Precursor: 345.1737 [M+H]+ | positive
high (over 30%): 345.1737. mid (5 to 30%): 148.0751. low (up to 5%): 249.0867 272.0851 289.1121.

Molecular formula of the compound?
C18H24N4OS
Precursor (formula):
C18H25N4OS+
Main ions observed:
272.0851 C14H14N3OS+
Precursor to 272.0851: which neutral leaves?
C4H11N
Propose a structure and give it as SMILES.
C1C(C(=O)NC(C)(C)C)CCN1c1ncnc2sc3c(c12)CCC3
Which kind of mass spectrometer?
Orbitrap ID-X
Energy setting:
20% (normalized)
